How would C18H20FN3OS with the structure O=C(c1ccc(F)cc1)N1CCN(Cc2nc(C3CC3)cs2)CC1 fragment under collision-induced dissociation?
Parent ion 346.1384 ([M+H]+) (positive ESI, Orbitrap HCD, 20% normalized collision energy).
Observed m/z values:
123.0243 2 C7H4FO+
138.0371 65 C7H8NS+
221.1085 43 C12H14FN2O+
304.0892 13
346.1380 100 C18H21FN3OS+
